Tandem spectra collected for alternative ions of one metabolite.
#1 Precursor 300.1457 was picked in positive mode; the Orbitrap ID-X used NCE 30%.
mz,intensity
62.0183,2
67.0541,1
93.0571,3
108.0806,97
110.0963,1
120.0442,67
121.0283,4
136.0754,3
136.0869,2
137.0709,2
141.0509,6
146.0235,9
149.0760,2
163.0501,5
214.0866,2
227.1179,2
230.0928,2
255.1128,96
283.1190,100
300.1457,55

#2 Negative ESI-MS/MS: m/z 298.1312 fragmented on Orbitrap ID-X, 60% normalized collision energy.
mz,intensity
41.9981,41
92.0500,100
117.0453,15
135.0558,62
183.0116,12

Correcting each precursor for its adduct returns 299.1384 from 300.1457 as [M+H]+, 299.1385 from 298.1312 as [M-H]-.
1. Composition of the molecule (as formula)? C15H17N5O2
2. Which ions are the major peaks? from the [M-H]- precursor, 135.0558 C7H7N2O-; 117.0453 C7H5N2-; 92.0500 C6H6N-; 41.9981 CNO-
3. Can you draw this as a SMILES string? Cn1nnc2c1CC(C(=O)Nc1ccc(C(N)=O)cc1)CC2
